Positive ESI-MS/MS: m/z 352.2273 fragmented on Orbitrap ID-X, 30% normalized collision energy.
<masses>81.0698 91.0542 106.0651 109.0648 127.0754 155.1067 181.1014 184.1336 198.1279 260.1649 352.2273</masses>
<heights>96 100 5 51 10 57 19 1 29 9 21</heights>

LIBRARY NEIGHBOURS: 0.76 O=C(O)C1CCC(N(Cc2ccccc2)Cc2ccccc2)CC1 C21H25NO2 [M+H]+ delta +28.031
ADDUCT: [M+H]+
NEUTRAL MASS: 351.2198
FORMULA: C23H29NO2
DIAGNOSTIC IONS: 91.0542 = benzyl/tropylium
SMILES: C(C)OC(=O)C1CCC(N(Cc2ccccc2)Cc2ccccc2)CC1
